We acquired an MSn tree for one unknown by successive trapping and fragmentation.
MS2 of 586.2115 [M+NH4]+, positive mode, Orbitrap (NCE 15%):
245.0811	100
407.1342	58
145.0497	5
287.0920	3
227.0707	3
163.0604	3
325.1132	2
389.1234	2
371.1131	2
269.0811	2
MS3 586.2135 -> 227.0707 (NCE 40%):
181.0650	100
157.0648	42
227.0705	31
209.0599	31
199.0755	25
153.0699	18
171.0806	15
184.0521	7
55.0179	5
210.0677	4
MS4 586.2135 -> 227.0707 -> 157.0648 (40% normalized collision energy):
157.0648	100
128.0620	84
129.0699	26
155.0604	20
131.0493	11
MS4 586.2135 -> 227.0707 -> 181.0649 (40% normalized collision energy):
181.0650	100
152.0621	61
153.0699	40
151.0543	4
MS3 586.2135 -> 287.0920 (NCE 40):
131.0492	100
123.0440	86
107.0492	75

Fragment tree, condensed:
C26H36NO14+ -(C12H25NO11)-> C14H11O3+ -(CH2O2)-> C13H9O+
C26H36NO14+ -(C10H21NO9)-> C16H15O5+
{"formula": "C26H32O14", "np_class": "Shikimates and Phenylpropanoids / Stilbenoids", "smiles": "OCC1OC(Oc2cc(O)cc(C=Cc3ccc(OC4OC(CO)C(O)C(O)C4O)cc3O)c2)C(O)C(O)C1O", "name": "Mulberroside A"}
